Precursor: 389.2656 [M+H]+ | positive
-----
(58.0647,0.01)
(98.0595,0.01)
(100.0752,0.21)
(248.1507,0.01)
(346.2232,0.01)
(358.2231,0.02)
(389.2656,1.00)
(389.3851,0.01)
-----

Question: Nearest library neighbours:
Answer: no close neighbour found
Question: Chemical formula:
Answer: C20H32N6O2
Question: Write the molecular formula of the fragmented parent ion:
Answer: C20H33N6O2+
Question: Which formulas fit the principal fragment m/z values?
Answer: 100.0752 C5H10NO+
Question: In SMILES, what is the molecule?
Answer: CN1CC(c2ccnc(N)n2)C2(C1)CN(C(=O)C(C)(C)CN1CCOCC1)C2
Question: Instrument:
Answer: Orbitrap ID-X
Question: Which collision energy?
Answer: NCE 20%
